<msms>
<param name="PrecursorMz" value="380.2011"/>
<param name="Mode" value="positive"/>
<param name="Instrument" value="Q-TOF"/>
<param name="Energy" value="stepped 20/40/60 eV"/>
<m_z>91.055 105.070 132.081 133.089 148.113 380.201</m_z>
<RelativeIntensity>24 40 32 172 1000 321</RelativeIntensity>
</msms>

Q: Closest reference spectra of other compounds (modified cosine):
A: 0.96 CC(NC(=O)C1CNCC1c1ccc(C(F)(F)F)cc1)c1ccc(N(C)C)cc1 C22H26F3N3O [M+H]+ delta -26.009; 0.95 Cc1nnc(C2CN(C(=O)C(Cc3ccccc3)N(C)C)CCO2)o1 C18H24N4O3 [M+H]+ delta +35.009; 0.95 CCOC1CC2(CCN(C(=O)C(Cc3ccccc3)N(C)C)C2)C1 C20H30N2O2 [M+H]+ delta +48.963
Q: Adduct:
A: [M+H]+
Q: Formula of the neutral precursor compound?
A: C19H29N3O3S
Q: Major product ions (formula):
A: 148.113 C10H14N+, 133.089 C9H11N+, 132.081 C9H10N+, 105.070 C8H9+
Q: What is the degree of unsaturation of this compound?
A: 7
Q: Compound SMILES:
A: CN(C)C(Cc1ccccc1)C(=O)NC1CCN(S(=O)(=O)C2CC2)CC1
